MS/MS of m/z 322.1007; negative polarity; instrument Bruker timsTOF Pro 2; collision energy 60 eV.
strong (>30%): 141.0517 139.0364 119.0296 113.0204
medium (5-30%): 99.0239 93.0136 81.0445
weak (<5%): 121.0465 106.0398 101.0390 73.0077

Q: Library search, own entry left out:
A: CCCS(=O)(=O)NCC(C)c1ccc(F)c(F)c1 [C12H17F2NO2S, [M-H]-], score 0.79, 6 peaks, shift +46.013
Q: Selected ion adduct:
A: [M-H]-
Q: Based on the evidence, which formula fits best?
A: C15H15F2N3O3
Q: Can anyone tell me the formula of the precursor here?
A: C15H14F2N3O3-
Q: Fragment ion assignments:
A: 141.0517 C8H7F2-; 139.0364 C8H5F2-; 119.0296 C8H4F-; 113.0204 C6H3F2-; 99.0239 C8H3-; 93.0136 C6H2F-; 81.0445 C4H5N2-
Q: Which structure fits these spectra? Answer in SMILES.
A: CC(CNC(=O)c1c(C(=O)O)cnn1C)c1cc(F)cc(F)c1
Q: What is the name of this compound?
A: 5-{[2-(3,5-difluorophenyl)propyl]carbamoyl}-1-methyl-1H-pyrazole-4-carboxylic acid
